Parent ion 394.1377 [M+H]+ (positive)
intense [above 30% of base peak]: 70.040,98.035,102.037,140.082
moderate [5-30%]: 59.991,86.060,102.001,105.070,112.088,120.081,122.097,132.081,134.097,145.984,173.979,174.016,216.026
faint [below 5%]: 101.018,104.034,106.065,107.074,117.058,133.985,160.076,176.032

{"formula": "C17H23N5O2S2", "smiles": "Cc1cccc(C)c1NC(=O)CNC(=O)CSc1nnc(NC(C)C)s1", "instrument": "Bruker timsTOF Pro 2", "collision_energy": "60 eV", "ccs": "188.7"}
